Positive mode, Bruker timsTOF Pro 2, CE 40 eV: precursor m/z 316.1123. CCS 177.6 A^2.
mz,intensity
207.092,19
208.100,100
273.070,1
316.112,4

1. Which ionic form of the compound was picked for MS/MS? [M+H]+
2. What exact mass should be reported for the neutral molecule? 315.1041
3. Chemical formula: C16H17N3O2S
4. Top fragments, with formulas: 208.100 C14H12N2+, 207.092 C14H11N2+
5. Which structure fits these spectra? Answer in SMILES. Cc1cccn2cc(-c3cccc(S(=O)(=O)N(C)C)c3)nc12
